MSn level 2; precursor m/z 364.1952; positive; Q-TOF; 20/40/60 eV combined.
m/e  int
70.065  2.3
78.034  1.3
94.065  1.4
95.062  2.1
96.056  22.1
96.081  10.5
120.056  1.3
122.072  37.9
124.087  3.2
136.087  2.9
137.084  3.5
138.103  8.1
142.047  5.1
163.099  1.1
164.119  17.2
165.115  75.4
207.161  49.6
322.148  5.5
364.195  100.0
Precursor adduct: [M+H]+. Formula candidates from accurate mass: C13H29N7OS2 (+1.2 ppm), C18H23F2N5O (+2.4 ppm), C12H28ClF2N5O3 (+8.4 ppm), C17H31Cl2N3O (+9.7 ppm), C18H28F3NOS (+9.8 ppm); 38 CHNOPSFCl formulas within 10 ppm. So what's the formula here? C18H23F2N5O. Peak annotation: 322.148 C15H18F2N5O+; 142.047 C7H6F2N+; 124.087 C6H10N3+; 96.081 C6H10N+; 96.056 C4H6N3+. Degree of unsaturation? 9. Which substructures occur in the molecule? amide, tertiary amine, benzene ring, piperidine, aryl fluoride. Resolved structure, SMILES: C1CCC(c2nncn2C(C)C)CN1CC(=O)Nc1cc(F)ccc1F.
